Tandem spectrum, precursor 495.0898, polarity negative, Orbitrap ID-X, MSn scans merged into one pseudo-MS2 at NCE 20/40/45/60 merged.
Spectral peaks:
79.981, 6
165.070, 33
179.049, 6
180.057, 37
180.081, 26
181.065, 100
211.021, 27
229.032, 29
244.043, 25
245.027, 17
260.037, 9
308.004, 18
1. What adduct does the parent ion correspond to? [M-H]-
2. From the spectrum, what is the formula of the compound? C21H24N2O8S2
3. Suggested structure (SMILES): CCC(NS(=O)(=O)c1ccc2c(c1)Cc1cc(S(=O)(=O)NC(CC)C(=O)O)ccc1-2)C(=O)O
